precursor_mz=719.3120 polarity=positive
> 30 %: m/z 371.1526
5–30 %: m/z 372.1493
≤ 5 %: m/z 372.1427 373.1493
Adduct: [2M+Na]+
Formula: C17H24N4O2S
Instrument: Bruker timsTOF Pro 2
Collision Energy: 40 eV
Ccs: 262.1
